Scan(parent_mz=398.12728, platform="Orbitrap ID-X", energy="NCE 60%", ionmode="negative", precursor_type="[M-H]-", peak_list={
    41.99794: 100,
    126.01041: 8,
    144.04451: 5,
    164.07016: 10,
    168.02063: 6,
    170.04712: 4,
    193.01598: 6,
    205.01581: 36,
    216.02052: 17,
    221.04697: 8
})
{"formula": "C21H22ClN3O3", "fragments": "41.99794 CNO-", "smiles": "CCOc1ccc(C(=O)N2CCC3(CC2)NC(=O)c2cccc(Cl)c2N3)cc1", "name": "8'-CHLORO-1-(4-ETHOXYBENZOYL)-3',4'-DIHYDRO-1'H-SPIRO[PIPERIDINE-4,2'-QUINAZOLIN]-4'-ONE"}
